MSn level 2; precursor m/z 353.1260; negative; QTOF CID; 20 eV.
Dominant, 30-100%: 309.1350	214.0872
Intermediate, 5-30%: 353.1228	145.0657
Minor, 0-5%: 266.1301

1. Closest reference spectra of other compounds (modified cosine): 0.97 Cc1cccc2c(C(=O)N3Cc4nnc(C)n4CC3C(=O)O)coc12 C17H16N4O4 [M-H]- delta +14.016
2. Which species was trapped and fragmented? [M-H]-
3. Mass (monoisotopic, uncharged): 354.1328
4. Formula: C18H18N4O4
5. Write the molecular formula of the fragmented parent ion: C18H17N4O4-
6. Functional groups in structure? carboxylic acid, amide, benzene ring, furan
7. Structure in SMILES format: Cc1cc2occ(C(=O)N3Cc4nnc(C)n4CC3C(=O)O)c2cc1C
